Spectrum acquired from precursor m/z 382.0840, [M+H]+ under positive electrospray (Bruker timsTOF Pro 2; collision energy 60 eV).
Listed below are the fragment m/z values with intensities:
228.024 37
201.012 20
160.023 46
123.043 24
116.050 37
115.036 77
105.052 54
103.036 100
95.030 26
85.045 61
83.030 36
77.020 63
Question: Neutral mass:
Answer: 381.0759
Question: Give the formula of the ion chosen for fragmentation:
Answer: C17H15F3N3O2S+
Question: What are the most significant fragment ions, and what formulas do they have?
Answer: 201.012 C10H5N2OS+; 123.043 C5H6F3+; 115.036 C6H5F2+; 105.052 C5H7F2+; 103.036 C5H5F2+; 77.020 C3H3F2+
Question: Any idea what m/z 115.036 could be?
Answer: C6H5F2+
Question: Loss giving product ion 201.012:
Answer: C7H10F3NO
Question: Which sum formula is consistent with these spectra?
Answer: C17H14F3N3O2S
Question: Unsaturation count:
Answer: 11
Question: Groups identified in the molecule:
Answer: amide, nitrile, benzene ring, thiazole, trifluoromethyl
Question: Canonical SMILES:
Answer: FC(F)(F)C1(C(=O)Nc2nc(-c3ccc(C#N)cc3)cs2)CCOCC1
